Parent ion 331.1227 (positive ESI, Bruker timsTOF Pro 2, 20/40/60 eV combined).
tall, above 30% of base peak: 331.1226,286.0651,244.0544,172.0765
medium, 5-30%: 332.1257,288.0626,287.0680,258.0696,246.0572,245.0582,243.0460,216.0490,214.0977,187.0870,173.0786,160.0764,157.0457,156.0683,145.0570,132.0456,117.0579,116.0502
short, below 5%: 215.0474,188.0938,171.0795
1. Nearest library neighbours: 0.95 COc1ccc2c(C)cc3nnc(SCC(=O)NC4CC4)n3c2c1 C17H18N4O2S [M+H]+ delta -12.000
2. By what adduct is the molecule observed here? [M+H]+
3. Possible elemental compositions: C16H18N4O2S (+1.1 ppm), C14H20FN2O4P (+2.9 ppm), C11H24FN2O4PS (-7.3 ppm), C13H22N4O2S2 (-9.1 ppm); 67 CHNOPSFCl formulas within 10 ppm
4. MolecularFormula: C16H18N4O2S
5. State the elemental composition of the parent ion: C16H19N4O2S+
6. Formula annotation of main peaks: 286.0651 C14H12N3O2S+, 258.0696 C13H12N3OS+, 244.0544 C12H10N3OS+
7. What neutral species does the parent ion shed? C2H7N (dimethylamine or ethylamine) to 286.0651
8. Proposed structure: CCNC(=O)CSc1nnc2cc(C)c3ccc(OC)cc3n12
